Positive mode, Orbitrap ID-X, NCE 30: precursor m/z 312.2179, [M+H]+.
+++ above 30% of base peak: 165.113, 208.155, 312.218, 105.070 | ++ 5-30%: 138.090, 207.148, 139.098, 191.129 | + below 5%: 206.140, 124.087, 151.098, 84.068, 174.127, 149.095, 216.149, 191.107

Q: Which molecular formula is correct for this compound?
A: C18H25N5
Q: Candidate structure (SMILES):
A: CC(c1ccccc1)N1CCN(c2ccc(N(C)C)nn2)CC1
Q: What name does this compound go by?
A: N,N-dimethyl-6-[4-(1-phenylethyl)piperazin-1-yl]pyridazin-3-amine
